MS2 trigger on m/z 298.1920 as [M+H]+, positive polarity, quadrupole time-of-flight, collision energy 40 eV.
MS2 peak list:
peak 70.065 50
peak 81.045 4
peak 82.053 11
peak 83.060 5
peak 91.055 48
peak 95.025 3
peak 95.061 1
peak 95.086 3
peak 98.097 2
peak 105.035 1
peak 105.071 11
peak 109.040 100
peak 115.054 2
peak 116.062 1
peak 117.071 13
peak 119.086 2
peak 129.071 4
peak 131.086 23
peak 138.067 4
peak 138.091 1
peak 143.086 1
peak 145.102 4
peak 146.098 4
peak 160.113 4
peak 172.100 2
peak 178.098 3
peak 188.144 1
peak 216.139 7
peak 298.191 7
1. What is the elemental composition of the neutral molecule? C18H23N3O
2. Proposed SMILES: CCC(c1ccccc1)C1CCCN1C(=O)c1ccnn1C
